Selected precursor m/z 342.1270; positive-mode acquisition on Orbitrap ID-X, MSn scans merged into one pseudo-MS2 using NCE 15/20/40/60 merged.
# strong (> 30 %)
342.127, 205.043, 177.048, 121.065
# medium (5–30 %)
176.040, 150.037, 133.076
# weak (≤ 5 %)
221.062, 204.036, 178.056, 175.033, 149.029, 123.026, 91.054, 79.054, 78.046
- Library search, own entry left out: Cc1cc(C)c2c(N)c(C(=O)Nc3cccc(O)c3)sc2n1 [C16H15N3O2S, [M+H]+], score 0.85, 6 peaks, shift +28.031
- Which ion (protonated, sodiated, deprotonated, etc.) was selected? [M+H]+
- Monoisotopic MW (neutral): 341.1198
- What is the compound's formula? C18H19N3O2S
- What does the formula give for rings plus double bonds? 11
- Name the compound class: Organoheterocyclic compounds > Thienopyridines
- Compound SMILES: COc1ccc(CNC(=O)c2sc3nc(C)cc(C)c3c2N)cc1
